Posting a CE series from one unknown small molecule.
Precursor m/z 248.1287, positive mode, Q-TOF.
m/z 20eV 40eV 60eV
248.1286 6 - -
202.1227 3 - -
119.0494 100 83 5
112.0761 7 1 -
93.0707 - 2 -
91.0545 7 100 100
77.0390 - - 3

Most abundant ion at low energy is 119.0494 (C8H7O+); at high energy it is 91.0545 (C7H7+).
Q: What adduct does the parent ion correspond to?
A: [M+H]+
Q: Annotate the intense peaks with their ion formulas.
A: 119.0494 C8H7O+; 91.0545 C7H7+
Q: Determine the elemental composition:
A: C14H17NO3
Q: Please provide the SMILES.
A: OC(=O)C1CCC(NC(=O)c2cccc(C)c2)C1
